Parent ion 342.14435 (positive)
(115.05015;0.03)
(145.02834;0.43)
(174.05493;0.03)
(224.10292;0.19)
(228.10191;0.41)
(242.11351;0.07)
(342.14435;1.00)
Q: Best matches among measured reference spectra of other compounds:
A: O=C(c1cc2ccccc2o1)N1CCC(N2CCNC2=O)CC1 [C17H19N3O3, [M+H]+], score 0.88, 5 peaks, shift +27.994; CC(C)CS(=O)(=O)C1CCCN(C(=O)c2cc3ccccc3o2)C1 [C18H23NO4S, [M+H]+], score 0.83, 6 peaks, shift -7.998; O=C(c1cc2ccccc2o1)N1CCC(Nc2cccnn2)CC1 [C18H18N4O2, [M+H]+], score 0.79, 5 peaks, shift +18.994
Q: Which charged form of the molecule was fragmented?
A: [M+H]+
Q: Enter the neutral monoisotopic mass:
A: 341.1376
Q: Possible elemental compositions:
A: C10H23N5O6S (+0.5 ppm), C16H21F2N3OS (-0.8 ppm), C18H19N3O4 (-1.4 ppm), C18H25ClFNS (-2.8 ppm), C13H22F3N3O2S (-4.1 ppm); 28 CHNOPSFCl formulas within 5 ppm
Q: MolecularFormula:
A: C18H19N3O4
Q: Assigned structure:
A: CN1C(=O)CN(C2CCN(C(=O)c3cc4ccccc4o3)CC2)C1=O
Q: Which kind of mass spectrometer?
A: Orbitrap ID-X
Q: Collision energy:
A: 20% (normalized)
